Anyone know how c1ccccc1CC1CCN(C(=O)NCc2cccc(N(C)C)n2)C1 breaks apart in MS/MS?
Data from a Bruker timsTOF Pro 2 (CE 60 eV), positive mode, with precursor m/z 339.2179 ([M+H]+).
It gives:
77.039, 0.08 | 79.055, 0.06 | 80.050, 0.04 | 91.055, 0.47 | 92.052, 0.13 | 94.066, 1.00 | 105.070, 0.07 | 106.066, 0.87 | 108.081, 0.05 | 115.055, 0.12 | 117.070, 0.23 | 120.069, 0.27 | 128.062, 0.09 | 130.078, 0.07 | 135.092, 0.84 | 145.102, 0.05
Collision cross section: 187.1
